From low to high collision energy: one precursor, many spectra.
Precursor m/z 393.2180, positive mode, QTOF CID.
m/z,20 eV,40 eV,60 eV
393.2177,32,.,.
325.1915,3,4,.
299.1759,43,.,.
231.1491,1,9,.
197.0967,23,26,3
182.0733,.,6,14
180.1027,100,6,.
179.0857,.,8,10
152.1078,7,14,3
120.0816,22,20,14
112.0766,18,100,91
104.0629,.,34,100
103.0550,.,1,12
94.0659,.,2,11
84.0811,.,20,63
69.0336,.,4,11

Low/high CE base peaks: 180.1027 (C10H14NO2+) / 104.0629 (C8H8+).
Adduct	[M+H]+
Fragments	299.1759 C18H23N2O2+, 197.0967 C14H13O+, 182.0733 C13H10O+, 180.1027 C10H14NO2+, 179.0857 C14H11+, 152.1078 C9H14NO+, 120.0816 C8H10N+, 112.0766 C6H10NO+
Formula	C24H28N2O3
Name	1-cyclopropanecarbonyl-N-{[4-(phenoxymethyl)phenyl]methyl}piperidine-4-carboxamide
Smiles	O=C(NCc1ccc(COc2ccccc2)cc1)C1CCN(C(=O)C2CC2)CC1
